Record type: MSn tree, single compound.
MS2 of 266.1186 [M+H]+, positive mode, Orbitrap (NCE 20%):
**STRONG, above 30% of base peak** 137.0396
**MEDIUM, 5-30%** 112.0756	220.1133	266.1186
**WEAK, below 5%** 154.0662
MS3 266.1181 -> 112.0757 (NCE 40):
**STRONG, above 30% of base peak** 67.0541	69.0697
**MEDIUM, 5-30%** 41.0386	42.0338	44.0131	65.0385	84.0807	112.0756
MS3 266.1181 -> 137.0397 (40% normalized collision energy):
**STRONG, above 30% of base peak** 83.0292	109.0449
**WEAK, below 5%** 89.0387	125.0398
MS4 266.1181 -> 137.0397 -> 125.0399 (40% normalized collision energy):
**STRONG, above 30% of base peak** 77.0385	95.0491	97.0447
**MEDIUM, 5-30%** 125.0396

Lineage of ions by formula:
C14H17FNO3+ -(C8H7FO2)-> C6H10NO+
C14H17FNO3+ -(C6H11NO2)-> C8H6FO+ -(C)-> C7H6FO+
{"formula": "C14H16FNO3", "smiles": "Cc1ccc(F)cc1C(=O)NC1CCC(C(=O)O)C1"}
